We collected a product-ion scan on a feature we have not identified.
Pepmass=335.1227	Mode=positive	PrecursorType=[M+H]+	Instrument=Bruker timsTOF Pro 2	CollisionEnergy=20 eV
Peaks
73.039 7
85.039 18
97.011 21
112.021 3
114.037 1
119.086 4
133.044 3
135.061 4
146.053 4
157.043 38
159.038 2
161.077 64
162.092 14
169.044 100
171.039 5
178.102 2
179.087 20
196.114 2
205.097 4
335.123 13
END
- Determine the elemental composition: C17H19FN2O2S
- Structure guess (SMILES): N(Cc1ccsc1)C(=O)NCC1CCOC1c1ccc(F)cc1
- Give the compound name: 3-{[(2R,3S)-2-(4-fluorophenyl)oxolan-3-yl]methyl}-1-[(thiophen-3-yl)methyl]urea
